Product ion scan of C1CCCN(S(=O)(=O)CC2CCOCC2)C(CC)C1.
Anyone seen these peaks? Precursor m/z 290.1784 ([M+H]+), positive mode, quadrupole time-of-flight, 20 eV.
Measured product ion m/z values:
BIG PEAKS, 30-100%: 99.0808 [C6H11O+], 163.0430 [C6H11O3S+]
MID-SIZE PEAKS, 5-30%: 81.0703 [C6H9+], 165.0397, 290.1788 [C14H28NO3S+]
SMALL PEAKS, 0-5%: 69.0700 [C5H9+], 128.1437 [C8H18N+], 226.2169
